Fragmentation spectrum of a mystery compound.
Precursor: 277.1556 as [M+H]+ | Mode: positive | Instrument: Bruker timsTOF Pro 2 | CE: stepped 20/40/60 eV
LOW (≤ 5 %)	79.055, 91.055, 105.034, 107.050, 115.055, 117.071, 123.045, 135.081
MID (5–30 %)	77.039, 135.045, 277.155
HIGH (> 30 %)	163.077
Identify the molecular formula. C15H20N2O3
Top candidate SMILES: O=C1NCCCC1NCc1cccc2c1OCCCO2
